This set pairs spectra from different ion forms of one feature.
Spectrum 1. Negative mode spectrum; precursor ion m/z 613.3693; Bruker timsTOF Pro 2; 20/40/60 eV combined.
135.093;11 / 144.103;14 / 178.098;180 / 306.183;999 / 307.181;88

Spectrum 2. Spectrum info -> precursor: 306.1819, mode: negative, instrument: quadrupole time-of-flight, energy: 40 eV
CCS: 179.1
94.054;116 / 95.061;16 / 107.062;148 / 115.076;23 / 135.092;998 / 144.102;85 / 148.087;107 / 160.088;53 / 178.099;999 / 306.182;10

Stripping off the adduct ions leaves 307.1883 from 613.3693 as [2M-H]-; 307.1892 from 306.1819 as [M-H]-.
FORMULA	C16H25N3O3
FRAGMENTS	from the [M-H]- precursor, 178.099 C9H12N3O-, 148.087 C8H10N3-, 135.092 C8H11N2-, 107.062 C6H7N2-, 94.054 C5H6N2-
SMILES	OC(=O)C(CC)(CC)CNC(=O)C1CCc2cnc(C)n2C1
